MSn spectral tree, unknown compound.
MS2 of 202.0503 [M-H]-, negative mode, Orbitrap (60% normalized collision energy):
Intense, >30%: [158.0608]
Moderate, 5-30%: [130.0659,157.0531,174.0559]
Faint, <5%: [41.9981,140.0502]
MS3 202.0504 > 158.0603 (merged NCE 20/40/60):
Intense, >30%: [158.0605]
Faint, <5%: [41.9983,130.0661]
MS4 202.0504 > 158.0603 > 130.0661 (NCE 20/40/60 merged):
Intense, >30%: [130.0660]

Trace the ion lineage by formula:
C11H8NO3- -(CO2)-> C10H8NO- -(CO)-> C9H8N-
Assigned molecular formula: C11H9NO3. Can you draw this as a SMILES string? Cc1c(C(=O)O)[nH]c(=O)c2ccccc12.
